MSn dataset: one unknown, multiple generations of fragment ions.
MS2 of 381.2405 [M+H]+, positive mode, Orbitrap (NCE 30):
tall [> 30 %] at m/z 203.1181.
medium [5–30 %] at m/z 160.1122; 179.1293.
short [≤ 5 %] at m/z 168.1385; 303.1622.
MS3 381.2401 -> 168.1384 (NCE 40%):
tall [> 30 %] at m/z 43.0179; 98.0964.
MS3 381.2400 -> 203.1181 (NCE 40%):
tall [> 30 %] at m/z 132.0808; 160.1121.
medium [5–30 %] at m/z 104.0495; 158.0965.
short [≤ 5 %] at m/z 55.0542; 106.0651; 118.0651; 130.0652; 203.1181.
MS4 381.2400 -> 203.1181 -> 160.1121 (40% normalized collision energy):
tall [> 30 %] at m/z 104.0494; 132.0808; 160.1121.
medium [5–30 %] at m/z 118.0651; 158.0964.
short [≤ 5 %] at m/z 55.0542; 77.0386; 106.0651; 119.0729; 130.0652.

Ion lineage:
C21H29N6O+ -(C11H11N5)-> C10H18NO+
C21H29N6O+ -(C9H14N4)-> C12H15N2O+ -(CHNO)-> C11H14N+
1. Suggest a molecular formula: C21H28N6O
2. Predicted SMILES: Cc1nccc(N2CCN(C(=O)NC3CCCN(c4ccccc4)C3)CC2)n1
